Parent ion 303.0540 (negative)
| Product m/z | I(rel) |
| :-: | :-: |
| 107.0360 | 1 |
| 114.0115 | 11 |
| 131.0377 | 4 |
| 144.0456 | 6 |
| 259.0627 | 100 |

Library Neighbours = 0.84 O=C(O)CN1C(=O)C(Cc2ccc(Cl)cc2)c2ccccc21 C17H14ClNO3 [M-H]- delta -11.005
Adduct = [M-H]-
Candidate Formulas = C13H15ClF2N2S (+0.1 ppm), C15H13ClN2O3 (-0.6 ppm), C16H8F4N2 (-3.6 ppm); 67 CHNOPSFCl formulas within 10 ppm
Formula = C15H13ClN2O3
Fragments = 259.0627 C14H12ClN2O-; 144.0456 C9H6NO-; 114.0115 C5H5ClN-
Smiles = Cn1cc(Cl)cc1C(=O)N1CC(C(=O)O)c2ccccc21
Instrument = Bruker timsTOF Pro 2
Collision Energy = 20/40/60 eV combined
Ccs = 253.9
